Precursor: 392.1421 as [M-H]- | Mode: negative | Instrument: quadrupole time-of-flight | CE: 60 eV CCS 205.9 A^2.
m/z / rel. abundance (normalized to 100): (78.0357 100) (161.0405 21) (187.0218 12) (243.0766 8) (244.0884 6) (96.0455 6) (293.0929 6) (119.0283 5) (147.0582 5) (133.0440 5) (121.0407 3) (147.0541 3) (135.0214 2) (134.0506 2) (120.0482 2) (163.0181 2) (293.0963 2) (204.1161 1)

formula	C22H20FN3O3
smiles	O=C(NC1CCN(C(=O)c2ccc(-c3ccc(F)cc3)o2)CC1)c1cccnc1
